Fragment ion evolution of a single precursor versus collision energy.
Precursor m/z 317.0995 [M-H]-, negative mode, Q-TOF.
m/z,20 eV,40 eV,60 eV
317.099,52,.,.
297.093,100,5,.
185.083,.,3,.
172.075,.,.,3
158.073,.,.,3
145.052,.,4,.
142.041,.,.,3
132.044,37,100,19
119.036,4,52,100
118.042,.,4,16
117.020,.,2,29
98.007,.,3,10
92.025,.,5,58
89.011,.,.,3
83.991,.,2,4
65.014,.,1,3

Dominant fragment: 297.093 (C14H13N6S-) at low energy, 119.036 (C5H3N4-) at high energy.
1. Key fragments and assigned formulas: 297.093 C14H13N6S-; 132.044 C6H4N4-; 119.036 C5H3N4-; 118.042 C6H4N3-; 117.020 C5HN4-; 92.025 C4H2N3-
2. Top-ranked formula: C14H15FN6S
3. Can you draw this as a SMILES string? N#Cc1cnc(NCC2CC(F)CN2Cc2nccs2)cn1
